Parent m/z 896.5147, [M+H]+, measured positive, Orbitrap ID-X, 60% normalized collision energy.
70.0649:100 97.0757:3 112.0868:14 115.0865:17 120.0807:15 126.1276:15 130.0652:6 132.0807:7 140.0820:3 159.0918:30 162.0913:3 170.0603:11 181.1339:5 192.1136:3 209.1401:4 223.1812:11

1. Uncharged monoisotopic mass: 895.5068
2. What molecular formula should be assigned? C47H65N11O7
3. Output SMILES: CC(=O)NC(Cc1ccccc1)C(=O)NC1CCCNC(=O)C(CCCN=C(N)N)NC(=O)C(Cc2c[nH]c3ccccc23)NC(=O)C(CC2CCCCC2)NC(=O)C2CCCN2C1=O
4. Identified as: PMX-53
